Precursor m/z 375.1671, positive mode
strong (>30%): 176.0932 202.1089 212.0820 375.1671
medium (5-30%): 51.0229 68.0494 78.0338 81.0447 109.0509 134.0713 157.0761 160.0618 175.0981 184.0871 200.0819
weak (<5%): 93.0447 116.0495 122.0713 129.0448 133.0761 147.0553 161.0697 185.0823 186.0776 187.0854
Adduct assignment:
[M+H]+
Suggest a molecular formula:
C19H18N8O
Can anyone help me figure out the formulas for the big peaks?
212.0820 C12H10N3O+; 202.1089 C10H12N5+; 184.0871 C11H10N3+; 176.0932 C8H10N5+; 160.0618 C7H6N5+
Resolved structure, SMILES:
Cc1nc2ncnn2c(N2CC(n3nc(-c4ccncc4)ccc3=O)C2)c1C
Instrument:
Orbitrap ID-X, MSn scans merged into one pseudo-MS2
Which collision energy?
stepped or merged NCE 20/40/45/60
